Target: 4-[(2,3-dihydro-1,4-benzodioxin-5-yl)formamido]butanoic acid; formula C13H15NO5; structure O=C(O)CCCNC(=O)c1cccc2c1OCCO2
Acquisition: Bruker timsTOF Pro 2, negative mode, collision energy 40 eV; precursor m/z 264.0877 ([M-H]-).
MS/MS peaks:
strong (>30%): 135.045 [C8H7O2-] 109.029 [C6H5O2-]
medium (5-30%): 194.083 [C10H12NO3-] 178.051 [C9H8NO3-] 152.036 [C7H6NO3-] 108.020 [C6H4O2-] 107.013 [C6H3O2-] 102.055 [C4H8NO2-] 92.026 [C6H4O-] 91.018 [C6H3O-] 79.018 [C5H3O-]
weak (<5%): 202.051 [C11H8NO3-] 160.040 [C9H6NO2-] 135.009 [C7H3O3-] 134.037 [C8H6O2-] 134.025 [C7H4NO2-]
